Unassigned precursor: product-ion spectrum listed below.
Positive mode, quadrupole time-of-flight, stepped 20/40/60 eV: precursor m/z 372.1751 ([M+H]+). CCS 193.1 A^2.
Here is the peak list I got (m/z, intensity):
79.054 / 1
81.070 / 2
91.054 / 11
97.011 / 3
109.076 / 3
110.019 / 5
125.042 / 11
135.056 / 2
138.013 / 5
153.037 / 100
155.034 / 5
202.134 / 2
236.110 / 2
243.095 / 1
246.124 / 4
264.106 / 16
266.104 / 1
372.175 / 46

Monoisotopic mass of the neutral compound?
371.1667
Formula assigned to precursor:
C20H26N3O2S+
Which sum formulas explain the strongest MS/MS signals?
264.106 C14H18NO2S+, 153.037 C8H9OS+, 125.042 C7H9S+
The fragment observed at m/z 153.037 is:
C8H9OS+
Name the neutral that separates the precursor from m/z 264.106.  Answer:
C6H8N2
Anyone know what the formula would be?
C20H25N3O2S
Q: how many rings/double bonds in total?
10
Substructures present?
amide, pyridine, piperidine, thiophene
Structure, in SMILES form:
Cc1ccc(NC(=O)C2CCCN(C(=O)c3ccc(C(C)C)s3)C2)nc1
